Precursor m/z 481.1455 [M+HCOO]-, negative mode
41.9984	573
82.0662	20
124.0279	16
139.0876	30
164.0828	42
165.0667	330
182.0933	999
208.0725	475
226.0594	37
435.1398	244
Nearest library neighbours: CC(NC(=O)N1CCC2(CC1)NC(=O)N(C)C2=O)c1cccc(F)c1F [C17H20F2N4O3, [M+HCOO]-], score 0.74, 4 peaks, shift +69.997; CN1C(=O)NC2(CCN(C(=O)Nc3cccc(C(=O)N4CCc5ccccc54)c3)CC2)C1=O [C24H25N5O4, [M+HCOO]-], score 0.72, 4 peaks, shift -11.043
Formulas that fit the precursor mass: C11H21ClF4N10O2 (-0.1 ppm), C19H19F3N6O3 (+0.5 ppm), C22H21FN6OS (-2.0 ppm), C14H28ClF2N4O5P (+4.4 ppm); 113 CHNOPSFCl formulas within 5 ppm
Composition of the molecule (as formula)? C19H19F3N6O3
Motif-indicating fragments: 41.9984 = cyanate
What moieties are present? imide, urea, benzene ring, pyrazole, trifluoromethyl
2D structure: O=C(NCC1CCCC12NC(=O)NC2=O)Nc1ccn(-c2cccc(C(F)(F)F)c2)n1
Instrument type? Orbitrap ID-X, MSn scans merged into one pseudo-MS2
Which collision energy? stepped or merged NCE 15/20/40/60
